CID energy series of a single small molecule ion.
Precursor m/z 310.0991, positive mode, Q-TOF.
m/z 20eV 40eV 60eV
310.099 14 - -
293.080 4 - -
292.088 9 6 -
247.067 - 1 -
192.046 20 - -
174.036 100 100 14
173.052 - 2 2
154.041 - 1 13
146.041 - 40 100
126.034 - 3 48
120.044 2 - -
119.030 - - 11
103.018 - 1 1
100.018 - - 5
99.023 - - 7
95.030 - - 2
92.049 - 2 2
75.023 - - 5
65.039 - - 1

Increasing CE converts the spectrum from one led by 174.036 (C10H5FNO+) to one led by 146.041 (C9H5FN+).
1. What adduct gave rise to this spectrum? [M+H]+
2. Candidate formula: C17H12FN3O2
3. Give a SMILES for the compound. NC(=O)c1cccc(NC(=O)c2cc(F)cc3cccnc23)c1
